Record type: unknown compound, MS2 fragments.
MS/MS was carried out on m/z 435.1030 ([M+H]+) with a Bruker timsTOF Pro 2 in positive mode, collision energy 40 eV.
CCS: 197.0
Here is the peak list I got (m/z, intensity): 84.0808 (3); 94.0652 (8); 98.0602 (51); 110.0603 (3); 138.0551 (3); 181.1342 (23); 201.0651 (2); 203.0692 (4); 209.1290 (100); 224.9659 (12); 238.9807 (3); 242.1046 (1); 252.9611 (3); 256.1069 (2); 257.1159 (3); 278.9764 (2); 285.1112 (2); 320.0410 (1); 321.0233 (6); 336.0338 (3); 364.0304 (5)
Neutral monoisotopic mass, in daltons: 434.0954. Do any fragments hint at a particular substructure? 84.0808 = tetrahydropyridinium (piperidine type). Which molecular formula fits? C19H23BrN4O3. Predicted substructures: amide, lactam, urea, benzene ring, piperidine, pyrrolidine, aryl bromide. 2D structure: O=C1CN(C(=O)C2CCCN(C(=O)N3CCCC3)C2)c2ccc(Br)cc2N1.
